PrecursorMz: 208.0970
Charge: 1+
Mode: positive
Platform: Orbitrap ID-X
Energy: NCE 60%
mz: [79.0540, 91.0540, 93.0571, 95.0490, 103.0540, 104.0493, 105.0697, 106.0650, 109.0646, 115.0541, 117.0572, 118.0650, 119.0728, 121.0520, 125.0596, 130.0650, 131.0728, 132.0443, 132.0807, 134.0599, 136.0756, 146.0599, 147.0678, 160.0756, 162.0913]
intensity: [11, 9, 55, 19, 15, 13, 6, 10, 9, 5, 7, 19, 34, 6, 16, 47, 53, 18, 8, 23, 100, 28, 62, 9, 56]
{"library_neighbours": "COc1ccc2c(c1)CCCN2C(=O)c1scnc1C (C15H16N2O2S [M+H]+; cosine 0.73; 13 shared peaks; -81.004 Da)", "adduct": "[M+H]+", "formula": "C11H13NO3", "fragments": "162.0913 C10H12NO+; 147.0678 C9H9NO+; 136.0756 C8H10NO+", "smiles": "COc1ccc2c(c1)NC(C(=O)O)CC2"}
